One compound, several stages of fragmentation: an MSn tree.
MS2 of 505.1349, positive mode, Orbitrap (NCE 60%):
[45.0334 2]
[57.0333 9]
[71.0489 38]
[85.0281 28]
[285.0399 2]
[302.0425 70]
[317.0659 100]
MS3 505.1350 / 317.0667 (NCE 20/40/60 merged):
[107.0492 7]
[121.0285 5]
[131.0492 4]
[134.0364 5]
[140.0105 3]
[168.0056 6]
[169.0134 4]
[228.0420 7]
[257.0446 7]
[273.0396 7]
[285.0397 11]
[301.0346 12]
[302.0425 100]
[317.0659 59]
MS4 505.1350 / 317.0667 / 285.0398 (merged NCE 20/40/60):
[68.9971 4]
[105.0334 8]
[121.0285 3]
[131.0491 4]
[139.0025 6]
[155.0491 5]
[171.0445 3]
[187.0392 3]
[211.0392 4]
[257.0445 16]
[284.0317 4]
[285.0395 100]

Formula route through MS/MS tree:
C24H25O12+, minus C8H12O5 gives C16H13O7+, minus CH4O gives C15H9O6+
ADDUCT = [M+H]+
FORMULA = C24H24O12
SMILES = OC1C(Oc2c(-c3ccc(O)cc3)oc3c(OC(C)=O)c(OC)cc(O)c3c2=O)OC(C)C(O)C1O
